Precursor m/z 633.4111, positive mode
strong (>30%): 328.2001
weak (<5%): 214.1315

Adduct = [2M+Na]+
Formula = C17H27N3O2
Fragments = 328.2001 C17H27N3NaO2+
Groups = amide; alcohol; piperidine; pyrimidine
Smiles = Cc1cc(C)nc(C2CCN(C(=O)CC(O)C(C)C)CC2)n1
Instrument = Bruker timsTOF Pro 2
Collision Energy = stepped 20/40/60 eV
Ccs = 273.2
